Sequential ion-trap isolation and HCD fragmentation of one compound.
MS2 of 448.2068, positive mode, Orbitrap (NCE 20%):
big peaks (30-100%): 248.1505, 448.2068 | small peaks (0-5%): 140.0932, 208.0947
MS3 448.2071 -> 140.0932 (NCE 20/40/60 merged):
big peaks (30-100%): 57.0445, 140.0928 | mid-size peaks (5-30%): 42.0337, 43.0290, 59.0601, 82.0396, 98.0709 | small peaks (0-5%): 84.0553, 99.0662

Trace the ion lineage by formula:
C21H25F3N7O+ -(C16H15F3N2O)-> C5H10N5+
- Adduct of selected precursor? [M+H]+
- Which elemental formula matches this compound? C21H24F3N7O
- Suggested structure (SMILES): N(c1nc(C)nc(NC)n1)C1CCCC(C(=O)NCc2ccc(C#N)cc2C(F)(F)F)C1
